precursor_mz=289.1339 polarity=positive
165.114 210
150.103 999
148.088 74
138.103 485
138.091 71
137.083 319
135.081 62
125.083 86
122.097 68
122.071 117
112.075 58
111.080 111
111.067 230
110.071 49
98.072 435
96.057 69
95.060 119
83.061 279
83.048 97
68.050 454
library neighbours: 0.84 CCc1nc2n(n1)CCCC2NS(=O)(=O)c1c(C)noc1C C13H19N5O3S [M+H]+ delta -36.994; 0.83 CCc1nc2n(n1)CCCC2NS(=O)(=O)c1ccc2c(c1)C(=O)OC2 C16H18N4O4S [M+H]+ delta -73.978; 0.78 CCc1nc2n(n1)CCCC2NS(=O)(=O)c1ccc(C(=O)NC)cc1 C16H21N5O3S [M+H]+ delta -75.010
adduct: [M+H]+
neutral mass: 288.1256
candidate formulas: C8H21FN4O4S (-0.5 ppm), C11H17F5N2O (+1.8 ppm), C11H20N4O3S (+3.5 ppm), C15H22ClFO2 (-9.1 ppm); 27 CHNOPSFCl formulas within 10 ppm
formula: C11H20N4O3S
fragments: 150.103 C8H12N3+, 138.103 C7H12N3+, 137.083 C6H9N4+, 98.072 C4H8N3+, 68.050 C4H6N+
name: N-{2-ethyl-5H,6H,7H,8H-[1,2,4]triazolo[1,5-a]pyridin-8-yl}-2-methoxyethane-1-sulfonamide
smiles: CCc1nc2n(n1)CCCC2NS(=O)(=O)CCOC
instrument: Bruker timsTOF Pro 2
collision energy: 60 eV
